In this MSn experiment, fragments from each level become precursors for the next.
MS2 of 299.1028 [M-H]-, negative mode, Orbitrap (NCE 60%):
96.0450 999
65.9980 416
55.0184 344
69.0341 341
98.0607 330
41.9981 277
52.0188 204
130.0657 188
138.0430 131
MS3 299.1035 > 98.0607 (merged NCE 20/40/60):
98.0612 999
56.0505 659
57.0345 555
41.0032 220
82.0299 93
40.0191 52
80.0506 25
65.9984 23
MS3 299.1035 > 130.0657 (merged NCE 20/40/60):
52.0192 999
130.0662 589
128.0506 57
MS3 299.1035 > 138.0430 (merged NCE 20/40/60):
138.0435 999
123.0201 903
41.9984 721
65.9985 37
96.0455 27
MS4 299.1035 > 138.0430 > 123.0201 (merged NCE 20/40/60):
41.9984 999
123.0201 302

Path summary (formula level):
C16H15N2O4- -(C11H7NO3)-> C5H8NO-
C16H15N2O4- -(C7H7NO4)-> C9H8N-
C16H15N2O4- -(C10H9O2)-> C6H6N2O2- -(CH3)-> C5H3N2O2-
FORMULA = C16H16N2O4
SMILES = Cc1noc(C)c1C(=O)NC1(C(=O)O)CCc2ccccc21
